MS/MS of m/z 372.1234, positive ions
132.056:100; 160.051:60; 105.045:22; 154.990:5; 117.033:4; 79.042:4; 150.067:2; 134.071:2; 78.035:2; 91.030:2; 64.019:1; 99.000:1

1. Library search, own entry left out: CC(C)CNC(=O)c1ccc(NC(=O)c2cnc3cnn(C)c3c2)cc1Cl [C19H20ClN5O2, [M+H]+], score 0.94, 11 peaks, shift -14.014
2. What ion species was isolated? [M+H]+
3. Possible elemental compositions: C18H18ClN5O2 (+3.3 ppm), C11H21N3O11 (-4.0 ppm), C16H17ClF3N5 (+9.9 ppm), C13H21N7O2S2 (-9.9 ppm); 105 CHNOPSFCl formulas within 10 ppm
4. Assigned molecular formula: C18H18ClN5O2
5. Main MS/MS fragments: 160.051 C8H6N3O+; 132.056 C7H6N3+
6. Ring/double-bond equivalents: 12
7. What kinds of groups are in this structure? amide, benzene ring, pyridine, pyrazole, aryl chloride
8. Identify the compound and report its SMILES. CCCNC(=O)c1ccc(NC(=O)c2cnc3cnn(C)c3c2)cc1Cl
9. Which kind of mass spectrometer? Bruker timsTOF Pro 2
10. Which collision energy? 60 eV
11. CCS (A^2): 190.0
